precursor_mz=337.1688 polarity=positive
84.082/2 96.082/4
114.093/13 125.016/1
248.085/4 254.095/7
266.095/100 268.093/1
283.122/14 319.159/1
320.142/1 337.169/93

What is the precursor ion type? [M+H]+
Molecular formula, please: C18H25ClN2O2
What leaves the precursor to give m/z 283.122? C4H6
Give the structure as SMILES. O=C(Cc1ccc(Cl)cc1)N1CCC(CO)(NCC2CC2)CC1
Which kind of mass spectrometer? Bruker timsTOF Pro 2
Energy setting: 20 eV
Collision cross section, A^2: 173.7
